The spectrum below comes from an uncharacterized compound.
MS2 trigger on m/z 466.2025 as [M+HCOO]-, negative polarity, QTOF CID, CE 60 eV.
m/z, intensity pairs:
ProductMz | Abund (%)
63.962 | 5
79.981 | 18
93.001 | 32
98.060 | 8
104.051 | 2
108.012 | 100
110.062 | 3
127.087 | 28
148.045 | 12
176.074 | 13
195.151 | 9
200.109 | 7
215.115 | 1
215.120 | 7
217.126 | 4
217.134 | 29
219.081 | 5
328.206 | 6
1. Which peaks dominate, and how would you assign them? 217.134 C13H17N2O-; 195.151 C11H19N2O-; 176.074 C7H14NO2S-; 148.045 C5H10NO2S-; 127.087 C6H11N2O-; 108.012 C2H6NO2S-; 93.001 C2H5O2S-; 79.981 H2NO2S-
2. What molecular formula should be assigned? C21H31N3O4S
3. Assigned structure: C(C)S(=O)(=O)N1CCC(C(=O)N2CCC(C(=O)NCc3ccccc3)CC2)CC1
